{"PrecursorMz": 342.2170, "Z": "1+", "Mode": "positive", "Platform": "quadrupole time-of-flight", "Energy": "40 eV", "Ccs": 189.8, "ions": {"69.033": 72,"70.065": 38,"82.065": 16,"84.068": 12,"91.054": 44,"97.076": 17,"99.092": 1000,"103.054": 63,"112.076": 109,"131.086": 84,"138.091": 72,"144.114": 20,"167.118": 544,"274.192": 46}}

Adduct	[M+H]+
Formula	C20H27N3O2
Smiles	O=C(CN1CCN(C(=O)C2CC2)CC1)NCC1(c2ccccc2)CC1
